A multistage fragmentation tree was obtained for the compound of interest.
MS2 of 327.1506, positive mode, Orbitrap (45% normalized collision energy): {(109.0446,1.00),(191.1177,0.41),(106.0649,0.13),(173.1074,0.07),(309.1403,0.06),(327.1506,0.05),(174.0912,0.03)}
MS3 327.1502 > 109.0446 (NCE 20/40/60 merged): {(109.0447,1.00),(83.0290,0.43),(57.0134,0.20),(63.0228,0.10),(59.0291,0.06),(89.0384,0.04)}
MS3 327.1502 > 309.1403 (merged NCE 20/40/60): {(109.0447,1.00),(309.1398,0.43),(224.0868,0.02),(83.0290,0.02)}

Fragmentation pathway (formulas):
C19H20FN2O2+ -(C12H14N2O2)-> C7H6F+
C19H20FN2O2+ -(H2O)-> C19H18FN2O+
Q: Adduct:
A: [M+H]+
Q: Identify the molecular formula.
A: C19H19FN2O2
Q: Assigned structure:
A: Cc1ccc(NC(=O)Cc2ccc(F)cc2)cc1N1CCCC1=O
